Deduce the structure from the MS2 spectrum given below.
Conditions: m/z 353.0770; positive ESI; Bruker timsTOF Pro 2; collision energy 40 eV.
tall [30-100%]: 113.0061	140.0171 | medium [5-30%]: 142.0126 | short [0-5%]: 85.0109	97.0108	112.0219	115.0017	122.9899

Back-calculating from [M+H]+, 353.0770 - 1.0073 yields a neutral mass of 352.0697 Da.
formula_candidates=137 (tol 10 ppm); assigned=C16H14F2N2O3S; error=+1.1 ppm; rdbe=10
The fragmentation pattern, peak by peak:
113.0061 C5H5OS+, loss of C11H10F2N2O2
85.0109 C4H5S+, loss of C12H10F2N2O3
Structural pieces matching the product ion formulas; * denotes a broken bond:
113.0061 *C(=O)c1csc(*)c1
85.0109 *c1csc(*)c1
Match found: C16H14F2N2O3S / NC(=O)c1csc(CN2CC3Oc4c(F)ccc(F)c4OC3C2)c1
